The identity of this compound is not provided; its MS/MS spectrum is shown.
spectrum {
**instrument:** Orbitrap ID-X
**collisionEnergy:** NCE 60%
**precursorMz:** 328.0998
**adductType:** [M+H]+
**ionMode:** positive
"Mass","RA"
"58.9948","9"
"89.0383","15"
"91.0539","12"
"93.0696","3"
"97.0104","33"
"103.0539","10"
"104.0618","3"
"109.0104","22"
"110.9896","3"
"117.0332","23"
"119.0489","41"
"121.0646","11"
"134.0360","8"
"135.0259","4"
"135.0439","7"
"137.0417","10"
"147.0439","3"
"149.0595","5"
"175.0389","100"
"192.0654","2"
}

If [M+H]+ is correct, the neutral compound is 328.0998 - 1.0073 = 327.0925 Da.
Q: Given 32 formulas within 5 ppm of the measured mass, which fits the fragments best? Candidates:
C8H15F2N7O3S 0.0 ppm, 93%
C18H17NO3S -1.2 ppm, 100%
C11H14FN7O2S +3.5 ppm, 100%
C15H18FNO4S -4.7 ppm, 100%
Rather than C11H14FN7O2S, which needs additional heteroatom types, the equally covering C18H17NO3S is selected (-1.2 ppm, RDBE 11).
Top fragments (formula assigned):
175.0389 C10H7O3+, loss of C8H11NS
119.0489 C8H7O+, loss of C10H11NO2S
117.0332 C8H5O+, loss of C10H13NO2S
109.0104 C6H5S+, loss of C12H13NO3
97.0104 C5H5S+, loss of C13H13NO3
91.0539 C7H7+, loss of C11H11NO3S
89.0383 C7H5+, loss of C11H13NO3S
Portions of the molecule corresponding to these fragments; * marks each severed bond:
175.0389 *C(=O)c1cc2cccc(OC)c2o1
119.0489 *c1cc2cccc(*)c2o1
117.0332 *c1cc2cccc(*)c2o1
Best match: COc1cccc2cc(C(=O)NCC3(c4ccsc4)CC3)oc12 [C18H17NO3S]
